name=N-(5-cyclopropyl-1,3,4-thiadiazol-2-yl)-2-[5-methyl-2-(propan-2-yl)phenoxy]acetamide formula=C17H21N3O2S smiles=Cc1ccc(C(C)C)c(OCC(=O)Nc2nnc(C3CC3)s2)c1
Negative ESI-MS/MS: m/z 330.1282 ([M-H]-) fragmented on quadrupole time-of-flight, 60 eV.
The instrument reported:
(82.017 3%);(82.019 2%);(133.066 7%);(134.075 6%);(149.097 100%);(157.077 17%);(158.085 22%);(173.109 40%)
